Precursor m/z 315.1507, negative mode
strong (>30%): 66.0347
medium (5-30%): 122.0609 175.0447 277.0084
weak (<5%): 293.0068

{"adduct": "[M-H]-", "neutral_mass": "316.1587", "formula": "C18H21FN2O2", "smiles": "c1cccn1C(C)C(=O)NC1(c2ccc(F)cc2)CCOCC1", "name": "N-[4-(4-fluorophenyl)oxan-4-yl]-2-(1H-pyrrol-1-yl)propanamide", "instrument": "Bruker timsTOF Pro 2", "collision_energy": "40 eV", "ccs": "193.3"}
